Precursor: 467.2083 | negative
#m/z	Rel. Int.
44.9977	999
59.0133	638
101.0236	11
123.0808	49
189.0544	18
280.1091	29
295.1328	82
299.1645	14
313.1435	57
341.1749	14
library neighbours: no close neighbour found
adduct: [M+HCOO]-
formula: C23H31FO6
fragments: 313.1435 C19H21O4-, 59.0133 C2H3O2-, 44.9977 CHO2-
diagnostic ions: 59.0133 = acetate or sugar cross-ring ion
smiles: C12(C)CCC(=O)C=C1CCC1C3CCC(O)(C(=O)COC(C)=O)C3(C)CC(O)C12F
name: Fludrocortisone acetate
instrument: Orbitrap ID-X
collision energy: NCE 60%
